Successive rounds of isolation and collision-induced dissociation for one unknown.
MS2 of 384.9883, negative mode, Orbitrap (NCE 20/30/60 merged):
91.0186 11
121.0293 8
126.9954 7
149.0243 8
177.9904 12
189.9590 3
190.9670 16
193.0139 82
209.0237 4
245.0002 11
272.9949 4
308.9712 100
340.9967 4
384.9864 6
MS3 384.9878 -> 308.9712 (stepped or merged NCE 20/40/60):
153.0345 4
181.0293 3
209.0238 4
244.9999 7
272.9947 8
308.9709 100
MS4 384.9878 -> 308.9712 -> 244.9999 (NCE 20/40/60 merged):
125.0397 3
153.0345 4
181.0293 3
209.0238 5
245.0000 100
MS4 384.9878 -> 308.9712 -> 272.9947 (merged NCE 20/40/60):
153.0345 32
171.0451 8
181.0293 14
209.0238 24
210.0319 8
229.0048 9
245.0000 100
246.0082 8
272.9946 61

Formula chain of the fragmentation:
C16H11Cl2O7- -(C2H4O3)-> C14H7Cl2O4- -(ClH)-> C14H6ClO4-
ADDUCT: [M-H]-
FORMULA: C16H12Cl2O7
SMILES: c1(O)c(Cl)c(C)c(Cl)c(OC)c1C(=O)c1c(O)cc(O)cc1C(=O)O
